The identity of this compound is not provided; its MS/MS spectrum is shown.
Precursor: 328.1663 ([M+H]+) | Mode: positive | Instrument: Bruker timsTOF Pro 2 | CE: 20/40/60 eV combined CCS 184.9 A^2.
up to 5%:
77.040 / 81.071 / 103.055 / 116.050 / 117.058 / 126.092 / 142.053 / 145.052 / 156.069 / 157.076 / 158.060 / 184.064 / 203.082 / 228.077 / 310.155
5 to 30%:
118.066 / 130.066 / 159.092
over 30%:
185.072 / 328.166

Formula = C18H21N3O3
Smiles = Cc1c(C(=O)NC2CCCCC2C(=O)O)cnn1-c1ccccc1
Name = rac-(1R,2S)-2-(5-methyl-1-phenyl-1H-pyrazole-4-amido)cyclohexane-1-carboxylic acid
